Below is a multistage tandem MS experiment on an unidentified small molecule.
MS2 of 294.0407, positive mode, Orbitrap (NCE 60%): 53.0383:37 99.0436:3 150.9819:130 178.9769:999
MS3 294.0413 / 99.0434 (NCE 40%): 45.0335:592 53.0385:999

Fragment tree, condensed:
C11H11F3NO3S+, minus C6H4F3NOS gives C5H7O2+
adduct	[M+H]+
formula	C11H10F3NO3S
smiles	FC(F)(F)c1cscc1C(=O)NCC1(C(=O)O)CC1
